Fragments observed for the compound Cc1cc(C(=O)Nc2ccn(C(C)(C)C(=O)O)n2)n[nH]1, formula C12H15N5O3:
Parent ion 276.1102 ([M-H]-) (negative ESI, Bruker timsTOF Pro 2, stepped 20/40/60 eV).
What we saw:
30-100%: 108.0211 124.0518 190.0732 232.1207
5-30%: 81.0463 107.0616 149.0465 276.1098
Collision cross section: 169.1
